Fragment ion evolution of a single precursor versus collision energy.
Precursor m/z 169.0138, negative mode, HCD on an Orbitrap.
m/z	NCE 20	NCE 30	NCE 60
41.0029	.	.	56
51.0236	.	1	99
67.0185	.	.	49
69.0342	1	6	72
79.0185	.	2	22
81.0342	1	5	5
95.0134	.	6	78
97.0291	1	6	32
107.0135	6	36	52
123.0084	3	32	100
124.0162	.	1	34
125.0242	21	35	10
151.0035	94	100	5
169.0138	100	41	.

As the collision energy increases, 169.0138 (C7H5O5-) gives way to 123.0084 (C6H3O3-) as the dominant ion.
Precursor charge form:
[M-H]-
Identify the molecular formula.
C7H6O5
What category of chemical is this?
Benzene and substituted derivatives / Benzoic acids and derivatives
Structure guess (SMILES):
O=C(O)c1ccc(O)c(O)c1O
What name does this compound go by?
2,3,4-TRIHYDROXYBENZOIC ACID
